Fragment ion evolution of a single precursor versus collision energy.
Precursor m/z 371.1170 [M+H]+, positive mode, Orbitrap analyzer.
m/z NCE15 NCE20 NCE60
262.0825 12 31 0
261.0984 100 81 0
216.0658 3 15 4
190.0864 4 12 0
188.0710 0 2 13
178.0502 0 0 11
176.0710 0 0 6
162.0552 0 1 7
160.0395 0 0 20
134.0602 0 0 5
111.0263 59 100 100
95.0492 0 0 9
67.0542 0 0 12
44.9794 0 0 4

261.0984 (C12H13N4O3+) rules the low-energy spectrum, and 111.0263 (C6H7S+) rules the high-energy one.
formula: C18H18N4O3S
smiles: Cc1c(C(=O)NC(C)c2ccsc2)nnn1-c1ccc2c(c1)OCCO2
